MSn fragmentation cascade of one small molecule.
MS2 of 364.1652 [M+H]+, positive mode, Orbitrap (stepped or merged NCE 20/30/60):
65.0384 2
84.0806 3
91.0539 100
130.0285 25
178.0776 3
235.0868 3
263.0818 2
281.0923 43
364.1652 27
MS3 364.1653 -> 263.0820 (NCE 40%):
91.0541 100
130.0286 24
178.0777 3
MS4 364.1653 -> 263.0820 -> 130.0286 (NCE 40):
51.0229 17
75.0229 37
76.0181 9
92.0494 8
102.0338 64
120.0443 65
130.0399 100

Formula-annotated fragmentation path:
C21H22N3O3+ -(C5H11NO)-> C16H11N2O2+ -(C8H7NO)-> C8H4NO+
1. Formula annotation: C21H21N3O3
2. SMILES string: CN(C(=O)c1nn(Cc2ccccc2)c(=O)c2ccccc12)C1CCOC1
